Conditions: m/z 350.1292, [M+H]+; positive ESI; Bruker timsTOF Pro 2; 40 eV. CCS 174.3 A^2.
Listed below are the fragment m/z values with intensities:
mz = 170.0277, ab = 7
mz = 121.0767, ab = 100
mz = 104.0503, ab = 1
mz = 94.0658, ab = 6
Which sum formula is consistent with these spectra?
C15H19N5O3S
Structure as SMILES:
NS(=O)(=O)c1cccc(CNC(=O)NC2CCCc3cn[nH]c32)c1
